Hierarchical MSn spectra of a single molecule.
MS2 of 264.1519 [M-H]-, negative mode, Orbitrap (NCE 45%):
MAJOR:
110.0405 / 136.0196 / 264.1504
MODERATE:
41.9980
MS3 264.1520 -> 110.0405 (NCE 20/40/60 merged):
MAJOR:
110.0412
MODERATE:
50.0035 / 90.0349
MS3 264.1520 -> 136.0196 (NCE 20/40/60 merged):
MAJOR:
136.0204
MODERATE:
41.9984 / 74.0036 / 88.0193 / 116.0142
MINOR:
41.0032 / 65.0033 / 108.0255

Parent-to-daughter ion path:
C14H19FN3O- -(C8H14N2O)-> C6H5FN-
FORMULA: C14H20FN3O
SMILES: c1ccc(F)cc1NC(=O)N1CCC(CCN)CC1
